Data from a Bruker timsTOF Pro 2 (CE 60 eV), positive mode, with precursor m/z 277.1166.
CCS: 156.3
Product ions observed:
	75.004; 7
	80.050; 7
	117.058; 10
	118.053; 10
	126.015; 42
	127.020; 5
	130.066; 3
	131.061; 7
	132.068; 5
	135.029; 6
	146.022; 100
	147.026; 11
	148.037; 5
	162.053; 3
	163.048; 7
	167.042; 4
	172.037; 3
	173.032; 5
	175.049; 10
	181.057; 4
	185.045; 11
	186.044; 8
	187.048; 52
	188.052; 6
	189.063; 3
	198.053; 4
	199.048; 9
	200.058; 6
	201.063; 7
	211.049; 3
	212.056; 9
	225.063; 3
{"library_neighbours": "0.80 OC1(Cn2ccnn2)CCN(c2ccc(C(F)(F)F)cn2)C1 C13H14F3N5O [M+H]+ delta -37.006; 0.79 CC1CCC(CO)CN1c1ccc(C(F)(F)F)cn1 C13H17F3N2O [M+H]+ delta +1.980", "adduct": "[M+H]+", "formula": "C12H15F3N2O2", "precursor_ion": "C12H16F3N2O2+", "smiles": "O(C)C1CC(CO)N(c2cc(C(F)(F)F)ccn2)C1"}
